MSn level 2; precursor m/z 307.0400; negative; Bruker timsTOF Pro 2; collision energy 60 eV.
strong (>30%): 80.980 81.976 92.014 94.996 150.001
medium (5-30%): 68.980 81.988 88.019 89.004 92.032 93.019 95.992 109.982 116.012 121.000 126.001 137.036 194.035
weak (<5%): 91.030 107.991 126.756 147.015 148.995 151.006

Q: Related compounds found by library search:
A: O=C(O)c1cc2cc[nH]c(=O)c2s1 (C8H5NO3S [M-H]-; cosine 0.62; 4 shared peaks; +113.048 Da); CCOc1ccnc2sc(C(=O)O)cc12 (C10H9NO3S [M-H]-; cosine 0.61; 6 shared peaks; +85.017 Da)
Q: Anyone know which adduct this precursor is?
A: [M-H]-
Q: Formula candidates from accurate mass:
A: C13H12N2O5S (+1.9 ppm), C16H8F4O2 (+4.0 ppm), C8H13ClF4N4S (-4.2 ppm), C9H3F3N10 (-7.0 ppm), C12H13N4O2PS (-7.8 ppm); 81 CHNOPSFCl formulas within 10 ppm
Q: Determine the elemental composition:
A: C13H12N2O5S
Q: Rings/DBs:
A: 9
Q: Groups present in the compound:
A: carboxylic acid; amide; morpholine; furan; thiazole
Q: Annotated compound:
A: 4-[2-(furan-3-yl)-1,3-thiazole-4-carbonyl]morpholine-2-carboxylic acid
Q: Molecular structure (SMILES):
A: O=C(O)C1CN(C(=O)c2csc(-c3ccoc3)n2)CCO1
